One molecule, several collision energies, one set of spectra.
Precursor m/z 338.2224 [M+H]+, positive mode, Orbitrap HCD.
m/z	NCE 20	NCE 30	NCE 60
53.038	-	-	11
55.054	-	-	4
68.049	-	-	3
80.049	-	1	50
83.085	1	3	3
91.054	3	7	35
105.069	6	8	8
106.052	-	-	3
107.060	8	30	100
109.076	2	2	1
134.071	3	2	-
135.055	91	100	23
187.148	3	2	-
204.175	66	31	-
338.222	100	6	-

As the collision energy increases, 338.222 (C21H28N3O+) gives way to 107.060 (C6H7N2+) as the dominant ion.
Question: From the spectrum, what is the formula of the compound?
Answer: C21H27N3O
Question: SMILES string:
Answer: O=C(NCC1(Cc2ccccc2)CCCCC1)C1CC1c1c[nH]cn1
Question: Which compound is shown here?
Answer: rac-(1R,2R)-N-[(1-benzylcyclohexyl)methyl]-2-(1H-imidazol-4-yl)cyclopropane-1-carboxamide
